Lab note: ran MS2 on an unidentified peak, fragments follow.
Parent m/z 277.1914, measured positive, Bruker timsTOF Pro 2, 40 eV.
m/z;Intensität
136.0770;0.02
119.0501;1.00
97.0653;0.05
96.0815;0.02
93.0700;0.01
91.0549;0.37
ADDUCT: [M+H]+
FORMULA: C16H24N2O2
SMILES: Cc1ccccc1C(=O)NCC1(N(C)C)CCOCC1
